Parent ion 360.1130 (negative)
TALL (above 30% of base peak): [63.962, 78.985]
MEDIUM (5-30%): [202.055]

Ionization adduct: [M+HCOO]-
Deduce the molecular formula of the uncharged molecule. C14H21NO5S
What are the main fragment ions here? 202.055 C8H12NO3S-; 78.985 CH3O2S-; 63.962 O2S-
What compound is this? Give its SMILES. Cc1cc(CO)oc1C(=O)NC1CCCCC1S(C)(=O)=O
MS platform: Bruker timsTOF Pro 2
CE: 40 eV
CCS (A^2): 180.1
